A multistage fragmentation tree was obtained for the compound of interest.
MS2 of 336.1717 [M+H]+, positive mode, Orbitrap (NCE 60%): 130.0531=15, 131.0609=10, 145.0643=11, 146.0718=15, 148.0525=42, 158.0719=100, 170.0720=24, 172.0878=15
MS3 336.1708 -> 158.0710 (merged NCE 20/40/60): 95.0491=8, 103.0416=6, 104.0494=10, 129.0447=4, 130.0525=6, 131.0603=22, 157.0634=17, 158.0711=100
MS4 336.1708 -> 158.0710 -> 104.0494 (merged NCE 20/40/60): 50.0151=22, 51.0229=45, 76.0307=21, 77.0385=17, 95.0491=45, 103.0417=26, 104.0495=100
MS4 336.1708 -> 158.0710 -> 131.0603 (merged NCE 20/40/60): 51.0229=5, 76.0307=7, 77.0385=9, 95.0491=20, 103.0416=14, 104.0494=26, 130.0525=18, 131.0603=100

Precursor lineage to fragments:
C20H22N3O2+ -(C11H14O2)-> C9H8N3+ -(C2H2N2)-> C7H6N+
C20H22N3O2+ -(C11H14O2)-> C9H8N3+ -(CHN)-> C8H7N2+
- Write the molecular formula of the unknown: C20H21N3O2
- Structure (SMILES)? COc1cccc(C2CCN(c3ncnc4ccccc34)C2)c1OC
